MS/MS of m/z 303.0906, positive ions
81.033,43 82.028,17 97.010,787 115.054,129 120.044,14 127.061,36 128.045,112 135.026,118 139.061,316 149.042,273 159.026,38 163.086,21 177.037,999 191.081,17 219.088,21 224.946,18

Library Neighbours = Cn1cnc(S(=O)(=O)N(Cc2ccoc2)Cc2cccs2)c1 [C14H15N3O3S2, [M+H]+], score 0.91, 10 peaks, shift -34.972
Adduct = [M+H]+
Formula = C14H14N4O2S
Groups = amide, furan, thiophene
Smiles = Cn1cc(C(=O)N(Cc2ccoc2)Cc2cccs2)nn1
Instrument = Orbitrap ID-X
Collision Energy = NCE 20%
